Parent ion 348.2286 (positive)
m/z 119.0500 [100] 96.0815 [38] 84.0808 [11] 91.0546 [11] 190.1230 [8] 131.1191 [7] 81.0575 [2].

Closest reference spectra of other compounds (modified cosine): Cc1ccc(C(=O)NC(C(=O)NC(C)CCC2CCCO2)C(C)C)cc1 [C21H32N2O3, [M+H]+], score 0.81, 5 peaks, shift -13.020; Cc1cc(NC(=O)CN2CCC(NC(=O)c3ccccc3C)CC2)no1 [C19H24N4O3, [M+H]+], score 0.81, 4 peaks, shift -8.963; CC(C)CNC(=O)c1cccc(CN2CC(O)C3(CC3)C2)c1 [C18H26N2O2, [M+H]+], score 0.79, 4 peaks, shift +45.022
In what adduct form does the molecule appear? [M+H]+
Exact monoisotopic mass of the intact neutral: 347.2209
Neutral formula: C19H29N3O3
Canonical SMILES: c1ccc(C(=O)NC(C(=O)NCC2(O)CCN(C)C2)C(C)C)cc1C
MS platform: Bruker timsTOF Pro 2
Collision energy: 40 eV
Collision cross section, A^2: 186.1
